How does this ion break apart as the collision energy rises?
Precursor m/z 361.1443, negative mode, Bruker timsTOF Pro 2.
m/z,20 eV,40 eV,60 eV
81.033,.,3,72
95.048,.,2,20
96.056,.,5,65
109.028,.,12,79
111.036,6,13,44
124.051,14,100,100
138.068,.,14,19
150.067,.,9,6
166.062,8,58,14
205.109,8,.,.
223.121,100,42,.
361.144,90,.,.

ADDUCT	[M-H]-
FRAGMENTS	166.062 C7H8N3O2-; 138.068 C6H8N3O-; 124.051 C5H6N3O-; 111.036 C5H4FN2-; 109.028 C6H5O2-; 96.056 C4H6N3-; 81.033 C5H5O-
FORMULA	C16H19FN6O3
SMILES	Cn1ccnc(NCC2CN(C(=O)Nc3ccncc3F)CCO2)c1=O
